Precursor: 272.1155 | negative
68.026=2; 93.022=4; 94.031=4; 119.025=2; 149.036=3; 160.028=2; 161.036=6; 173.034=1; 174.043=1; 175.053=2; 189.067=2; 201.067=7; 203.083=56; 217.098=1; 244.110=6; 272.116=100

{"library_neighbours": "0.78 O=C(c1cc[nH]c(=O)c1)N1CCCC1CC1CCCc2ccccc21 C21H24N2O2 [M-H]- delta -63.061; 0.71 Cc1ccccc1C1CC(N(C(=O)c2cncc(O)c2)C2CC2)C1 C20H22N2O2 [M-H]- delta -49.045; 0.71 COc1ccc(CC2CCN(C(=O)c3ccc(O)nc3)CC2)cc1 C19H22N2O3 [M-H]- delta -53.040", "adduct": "[M-H]-", "neutral_mass": "273.1226", "formula": "C13H15N5O2", "precursor_ion": "C13H14N5O2-", "fragments": "203.083 C11H11N2O2-; 161.036 C8H5N2O2-; 94.031 C5H4NO-", "smiles": "O=C(c1cncc(O)c1)N1CCCC1Cn1ccnn1", "instrument": "Bruker timsTOF Pro 2", "collision_energy": "20/40/60 eV combined", "ccs": "162.5"}
